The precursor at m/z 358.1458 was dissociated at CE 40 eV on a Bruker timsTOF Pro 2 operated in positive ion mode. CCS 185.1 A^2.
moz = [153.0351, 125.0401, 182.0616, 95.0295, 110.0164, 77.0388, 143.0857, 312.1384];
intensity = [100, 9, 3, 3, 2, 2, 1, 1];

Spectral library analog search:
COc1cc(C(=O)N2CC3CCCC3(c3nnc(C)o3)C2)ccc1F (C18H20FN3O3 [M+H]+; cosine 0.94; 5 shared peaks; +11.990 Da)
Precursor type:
[M+H]+
Possible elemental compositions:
C17H21F2NO5 (-0.7 ppm), C20H20FNO4 (+2.5 ppm), C10H18F3N7O4 (+3.6 ppm), C10H24N5O7P (-7.9 ppm); 69 CHNOPSFCl formulas within 10 ppm
What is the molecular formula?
C20H20FNO4
Degree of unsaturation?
11
Annotated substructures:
carboxylic acid; amide; methoxy; benzene ring; piperidine; aryl fluoride
Propose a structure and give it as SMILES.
c1(OC)cccc(C(=O)N2CCC(C(=O)O)(c3ccccc3)CC2)c1F
